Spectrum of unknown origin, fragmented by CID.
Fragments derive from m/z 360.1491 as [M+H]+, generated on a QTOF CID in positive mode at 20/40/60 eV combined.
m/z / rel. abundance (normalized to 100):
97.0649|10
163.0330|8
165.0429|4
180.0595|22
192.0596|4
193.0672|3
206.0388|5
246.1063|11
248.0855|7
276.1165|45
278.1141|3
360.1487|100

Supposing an [M+H]+ ion, M works out to 360.1491 - 1.0073 = 359.1418 Da.
Elemental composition C17H21N5O2S (+0.6 ppm, RDBE 10), picked from 68 formulas within 10 ppm.
Annotated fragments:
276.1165 C14H18N3OS+, loss of C3H4N2O
248.0855 C12H14N3OS+, loss of C5H8N2O
246.1063 C13H16N3S+, loss of C4H6N2O2
192.0596 C9H10N3S+, loss of C8H12N2O2
180.0595 C8H10N3S+, loss of C9H12N2O2
163.0330 C8H7N2S+, loss of C9H15N3O2
97.0649 C6H9O+, loss of C11H13N5OS
Fragment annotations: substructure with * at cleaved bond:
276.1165 *C(Nc1nc(CC)nc2sccc12)C1CCOCC1
248.0855 *c1nc(NC(*)C2CCOCC2)c2ccsc2n1
192.0596 *C(*)Nc1nc(CC)nc2sccc12
180.0595 *Nc1nc(CC)nc2sccc12
What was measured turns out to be CCc1nc(NC(c2nc(C)no2)C2CCOCC2)c2ccsc2n1, i.e. C17H21N5O2S.
